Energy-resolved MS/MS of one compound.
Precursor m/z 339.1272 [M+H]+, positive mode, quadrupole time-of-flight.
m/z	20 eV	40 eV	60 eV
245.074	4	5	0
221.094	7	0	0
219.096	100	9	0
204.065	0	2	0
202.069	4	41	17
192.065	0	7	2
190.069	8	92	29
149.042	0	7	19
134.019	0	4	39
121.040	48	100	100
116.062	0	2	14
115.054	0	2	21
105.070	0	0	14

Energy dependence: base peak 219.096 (C12H15N2S+) at low CE -> 121.040 (C6H5N2O+) at high CE.
FRAGMENTS	219.096 C12H15N2S+; 202.069 C12H12NS+; 190.069 C11H12NS+; 121.040 C6H5N2O+
FORMULA	C18H18N4OS
SMILES	Cc1sc(CCNC(=O)Nc2cccnc2)nc1-c1ccccc1
